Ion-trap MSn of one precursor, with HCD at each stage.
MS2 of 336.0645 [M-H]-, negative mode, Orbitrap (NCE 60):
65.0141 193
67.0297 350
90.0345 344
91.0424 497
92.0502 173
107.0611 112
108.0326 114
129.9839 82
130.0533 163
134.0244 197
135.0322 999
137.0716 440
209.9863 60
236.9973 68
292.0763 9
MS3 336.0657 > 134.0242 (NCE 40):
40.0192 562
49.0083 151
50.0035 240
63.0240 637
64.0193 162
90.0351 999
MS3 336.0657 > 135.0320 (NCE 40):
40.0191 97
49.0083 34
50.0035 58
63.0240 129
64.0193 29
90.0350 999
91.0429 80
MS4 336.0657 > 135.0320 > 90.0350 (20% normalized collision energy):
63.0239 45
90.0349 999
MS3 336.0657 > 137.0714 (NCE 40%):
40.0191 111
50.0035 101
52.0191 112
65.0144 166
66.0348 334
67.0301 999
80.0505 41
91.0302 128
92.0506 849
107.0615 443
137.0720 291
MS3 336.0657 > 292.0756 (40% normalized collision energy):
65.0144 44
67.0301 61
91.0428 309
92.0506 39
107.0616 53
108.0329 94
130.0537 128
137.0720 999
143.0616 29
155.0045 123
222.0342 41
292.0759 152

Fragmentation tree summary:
C14H14N3O5S- -(C7H10N2O3S)-> C7H4NO2-
C14H14N3O5S- -(C7H9N2O3S)-> C7H5NO2- -(CHO2)-> C6H4N-
C14H14N3O5S- -(C7H5NO4S)-> C7H9N2O-
C14H14N3O5S- -(CO2)-> C13H14N3O3S-
1. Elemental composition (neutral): C14H15N3O5S
2. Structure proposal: O=C(O)c1ccc(NS(=O)(=O)c2cnn(C3CCOC3)c2)cc1
